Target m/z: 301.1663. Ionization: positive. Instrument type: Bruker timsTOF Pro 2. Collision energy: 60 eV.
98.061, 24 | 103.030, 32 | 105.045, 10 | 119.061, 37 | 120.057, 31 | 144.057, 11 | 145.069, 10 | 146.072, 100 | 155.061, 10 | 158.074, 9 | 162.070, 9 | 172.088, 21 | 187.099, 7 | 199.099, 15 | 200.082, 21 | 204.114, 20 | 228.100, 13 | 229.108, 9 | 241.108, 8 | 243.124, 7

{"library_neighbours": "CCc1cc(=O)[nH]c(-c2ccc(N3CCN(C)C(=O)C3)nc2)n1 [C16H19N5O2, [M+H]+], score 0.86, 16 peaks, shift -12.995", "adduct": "[M+H]+", "candidate_formulas": "C8H22ClFN8O (+0.4 ppm), C9H20N10S (-1.0 ppm), C16H20N4O2 (+1.3 ppm), C8H24N6O4S (+3.5 ppm); 26 CHNOPSFCl formulas within 10 ppm", "formula": "C16H20N4O2", "fragments": "200.082 C11H10N3O+; 199.099 C11H11N4+; 172.088 C10H10N3+; 146.072 C8H8N3+; 144.057 C8H6N3+; 119.061 C7H7N2+; 103.030 C6H3N2+; 98.061 C5H8NO+", "smiles": "CCc1cc(=O)[nH]c(-c2ccc(N3CCOCC3C)nc2)n1"}
